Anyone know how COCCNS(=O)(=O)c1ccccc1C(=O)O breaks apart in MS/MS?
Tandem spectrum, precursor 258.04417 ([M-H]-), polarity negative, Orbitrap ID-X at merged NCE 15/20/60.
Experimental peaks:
mz,intensity
63.96193,18
64.96974,14
92.05002,3
93.03406,3
141.00100,15
214.05348,100
258.04346,7
